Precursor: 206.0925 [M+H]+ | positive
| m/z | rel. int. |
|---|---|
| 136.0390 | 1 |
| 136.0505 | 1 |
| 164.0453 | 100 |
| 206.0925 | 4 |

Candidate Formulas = C10H11N3O2 (+0.5 ppm), C5H12ClN7 (+4.6 ppm)
Formula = C10H11N3O2
Rdbe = 7
Groups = carboxylic acid; pyridine; pyrazole
Smiles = CC(C)n1ncc2cc(C(=O)O)cnc21
Name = 1-isopropyl-1H-pyrazolo[3,4-b]pyridine-5-carboxylic acid
Instrument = Orbitrap ID-X
Collision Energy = NCE 30
